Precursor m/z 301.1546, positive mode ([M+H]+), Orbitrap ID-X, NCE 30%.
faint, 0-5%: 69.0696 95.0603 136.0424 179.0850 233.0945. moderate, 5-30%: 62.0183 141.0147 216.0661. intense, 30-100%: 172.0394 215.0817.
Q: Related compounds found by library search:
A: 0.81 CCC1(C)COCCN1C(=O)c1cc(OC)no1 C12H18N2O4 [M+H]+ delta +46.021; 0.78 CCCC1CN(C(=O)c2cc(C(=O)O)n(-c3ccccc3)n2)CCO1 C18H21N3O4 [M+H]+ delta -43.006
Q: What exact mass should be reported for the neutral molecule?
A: 300.1474
Q: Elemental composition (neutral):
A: C17H20N2O3
Q: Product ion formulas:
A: 216.0661 C12H10NO3+; 215.0817 C12H11N2O2+; 172.0394 C10H6NO2+; 69.0696 C5H9+
Q: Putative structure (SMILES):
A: CCC1(C)COCCN1C(=O)c1ccc(-c2cnco2)cc1
